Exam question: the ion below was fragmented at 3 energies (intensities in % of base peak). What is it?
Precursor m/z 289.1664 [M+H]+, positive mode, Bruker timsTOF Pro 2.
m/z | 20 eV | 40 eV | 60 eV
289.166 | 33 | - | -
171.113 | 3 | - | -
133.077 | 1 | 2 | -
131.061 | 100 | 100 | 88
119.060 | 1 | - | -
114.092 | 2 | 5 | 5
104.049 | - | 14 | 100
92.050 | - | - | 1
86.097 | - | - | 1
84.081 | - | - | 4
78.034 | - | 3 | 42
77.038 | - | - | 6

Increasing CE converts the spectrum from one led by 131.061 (C8H7N2+) to one led by 104.049 (C7H6N+).
Formula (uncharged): C15H20N4O2. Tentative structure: CCN1CCOC(C(=O)NCc2cnn3ccccc23)C1.
